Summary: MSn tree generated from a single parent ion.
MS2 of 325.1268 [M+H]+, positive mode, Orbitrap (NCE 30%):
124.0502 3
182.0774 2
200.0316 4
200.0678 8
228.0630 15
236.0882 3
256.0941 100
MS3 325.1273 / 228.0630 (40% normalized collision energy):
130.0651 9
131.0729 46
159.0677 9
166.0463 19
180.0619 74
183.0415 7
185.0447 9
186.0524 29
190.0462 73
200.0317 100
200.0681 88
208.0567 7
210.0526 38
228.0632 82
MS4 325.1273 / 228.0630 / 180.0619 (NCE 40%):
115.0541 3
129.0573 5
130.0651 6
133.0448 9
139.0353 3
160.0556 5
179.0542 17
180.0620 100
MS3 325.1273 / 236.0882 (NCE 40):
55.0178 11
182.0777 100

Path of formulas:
C15H16F3N4O+, minus C4H7N3 gives C11H9F3NO+, minus CHFO gives C10H8F2N+
C15H16F3N4O+, minus C2H4FN3 gives C13H12F2NO+
Formula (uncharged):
C15H15F3N4O
Identify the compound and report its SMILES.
O=C(CCn1ccnn1)N1CCCc2cc(C(F)(F)F)ccc21
